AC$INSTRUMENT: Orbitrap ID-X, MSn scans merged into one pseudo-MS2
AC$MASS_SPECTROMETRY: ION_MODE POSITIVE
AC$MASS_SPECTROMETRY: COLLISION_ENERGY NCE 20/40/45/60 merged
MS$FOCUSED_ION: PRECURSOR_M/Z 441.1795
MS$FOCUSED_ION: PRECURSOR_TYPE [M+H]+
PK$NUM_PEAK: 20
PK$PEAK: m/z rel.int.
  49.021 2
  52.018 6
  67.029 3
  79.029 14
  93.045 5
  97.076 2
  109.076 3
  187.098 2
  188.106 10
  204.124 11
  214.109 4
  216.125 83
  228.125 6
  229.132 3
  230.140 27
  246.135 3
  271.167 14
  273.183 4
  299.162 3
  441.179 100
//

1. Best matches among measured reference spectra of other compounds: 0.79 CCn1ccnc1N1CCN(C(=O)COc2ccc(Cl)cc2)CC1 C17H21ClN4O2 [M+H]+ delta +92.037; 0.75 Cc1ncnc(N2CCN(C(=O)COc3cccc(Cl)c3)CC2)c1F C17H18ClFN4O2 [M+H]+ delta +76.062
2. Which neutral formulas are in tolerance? C22H25ClN6O2 (-1.2 ppm), C19H28N4O6S (-1.7 ppm), C19H31ClF6S (-3.9 ppm); 106 CHNOPSFCl formulas within 5 ppm
3. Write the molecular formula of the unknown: C22H25ClN6O2
4. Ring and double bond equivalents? 13
5. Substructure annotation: amide; benzene ring; piperazine; pyrazole; pyrimidine; aryl chloride
6. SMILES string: Cc1cc(C)n(-c2cc(N3CCN(C(=O)COc4ccc(Cl)cc4)CC3)nc(C)n2)n1
